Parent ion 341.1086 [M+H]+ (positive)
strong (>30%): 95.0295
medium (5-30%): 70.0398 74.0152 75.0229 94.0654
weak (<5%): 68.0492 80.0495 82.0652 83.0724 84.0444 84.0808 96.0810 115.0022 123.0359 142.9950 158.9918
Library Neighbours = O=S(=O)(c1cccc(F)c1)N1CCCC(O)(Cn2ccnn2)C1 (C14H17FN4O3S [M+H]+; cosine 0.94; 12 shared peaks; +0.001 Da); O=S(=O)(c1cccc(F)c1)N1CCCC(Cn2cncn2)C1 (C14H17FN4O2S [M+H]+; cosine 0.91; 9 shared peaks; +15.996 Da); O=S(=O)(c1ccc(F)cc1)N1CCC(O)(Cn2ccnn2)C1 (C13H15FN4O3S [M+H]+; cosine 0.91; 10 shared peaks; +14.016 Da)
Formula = C14H17FN4O3S
Rdbe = 8
Groups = alcohol, sulfonamide, benzene ring, piperidine, aryl fluoride
Smiles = O=S(=O)(c1ccc(F)cc1)N1CCCC(O)(Cn2ccnn2)C1
Instrument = Bruker timsTOF Pro 2
Collision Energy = 60 eV
Ccs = 174.4
